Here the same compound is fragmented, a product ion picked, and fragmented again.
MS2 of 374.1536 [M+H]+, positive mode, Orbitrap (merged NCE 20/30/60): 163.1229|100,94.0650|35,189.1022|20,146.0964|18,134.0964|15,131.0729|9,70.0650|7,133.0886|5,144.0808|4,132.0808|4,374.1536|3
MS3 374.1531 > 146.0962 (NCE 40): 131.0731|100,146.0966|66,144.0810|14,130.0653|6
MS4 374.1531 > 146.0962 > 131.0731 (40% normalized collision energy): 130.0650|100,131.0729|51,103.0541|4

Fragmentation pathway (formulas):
C19H24N3O3S+ -(C9H12N2O3S)-> C10H12N+ -(CH3)-> C9H9N+
Proposed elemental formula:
C19H23N3O3S
Propose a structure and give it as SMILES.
CS(=O)(=O)c1ccc(CNC(=O)N2CCCC2c2cccc(C)n2)cc1
